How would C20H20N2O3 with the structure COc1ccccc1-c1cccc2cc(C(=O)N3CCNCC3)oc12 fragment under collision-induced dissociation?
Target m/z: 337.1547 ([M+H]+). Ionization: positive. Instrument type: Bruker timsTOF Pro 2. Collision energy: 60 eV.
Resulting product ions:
**S [over 30%]** 152.0628	165.0706 [C13H9+]	167.0860 [C13H11+]	180.0579 [C13H8O+]
**M [5 to 30%]** 176.0628 [C14H8+]	194.0734 [C14H10O+]	195.0808 [C14H11O+]	221.0605 [C15H9O2+]
Collision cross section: 178.3
